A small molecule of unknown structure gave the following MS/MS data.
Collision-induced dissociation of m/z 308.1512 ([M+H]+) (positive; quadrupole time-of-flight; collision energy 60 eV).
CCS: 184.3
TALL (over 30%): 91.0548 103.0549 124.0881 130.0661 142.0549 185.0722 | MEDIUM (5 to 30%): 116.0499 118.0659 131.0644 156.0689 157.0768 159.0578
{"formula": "C17H17N5O", "smiles": "CCc1ncc(NC(=O)c2cnn(-c3ccccc3C)c2)cn1"}
